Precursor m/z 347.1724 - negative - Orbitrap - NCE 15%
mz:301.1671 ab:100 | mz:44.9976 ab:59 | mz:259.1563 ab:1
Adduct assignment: [M+HCOO]-. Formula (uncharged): C16H22N4O2. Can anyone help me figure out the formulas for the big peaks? 301.1671 C16H21N4O2-. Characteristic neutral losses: CH2O2 (formic acid from the adduct) to 301.1671. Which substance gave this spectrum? 1-acetyl-N-[1-(pyridin-2-yl)azetidin-3-yl]piperidine-4-carboxamide. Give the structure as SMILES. c1(N2CC(NC(=O)C3CCN(C(C)=O)CC3)C2)ccccn1.
